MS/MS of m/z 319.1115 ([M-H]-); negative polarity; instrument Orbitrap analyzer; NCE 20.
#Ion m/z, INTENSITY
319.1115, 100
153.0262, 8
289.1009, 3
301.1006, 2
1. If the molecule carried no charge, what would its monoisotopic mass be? 320.1197
2. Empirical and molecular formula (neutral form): C14H14F2N6O
3. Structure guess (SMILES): Cn1ncc2c(NCCO)nc(Nc3ccc(F)c(F)c3)nc21
